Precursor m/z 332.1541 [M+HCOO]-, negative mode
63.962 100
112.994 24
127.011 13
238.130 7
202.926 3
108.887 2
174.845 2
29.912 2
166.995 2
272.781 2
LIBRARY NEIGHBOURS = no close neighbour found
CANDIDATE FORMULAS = C14H25NO3S (+1.3 ppm), C9H20F3N5O2 (-3.5 ppm), C10H24F2N3O2P (-5.3 ppm), C7H22FN7O2S (+6.7 ppm), C14H22FNO4 (+9.1 ppm); 12 CHNOPSFCl formulas within 10 ppm
FORMULA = C14H25NO3S
SMILES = CC1(CNC(=O)CC2CS(=O)(=O)C2)CCCCCC1
NAME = 2-(1,1-dioxo-1lambda6-thietan-3-yl)-N-[(1-methylcycloheptyl)methyl]acetamide
INSTRUMENT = Bruker timsTOF Pro 2
COLLISION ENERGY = 60 eV
CCS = 180.2
